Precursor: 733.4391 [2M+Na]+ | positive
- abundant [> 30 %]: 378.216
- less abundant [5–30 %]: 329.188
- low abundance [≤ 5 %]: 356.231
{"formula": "C21H29N3O2", "fragments": "378.216 C21H29N3NaO2+", "instrument": "Bruker timsTOF Pro 2", "collision_energy": "20 eV", "ccs": "272.5"}
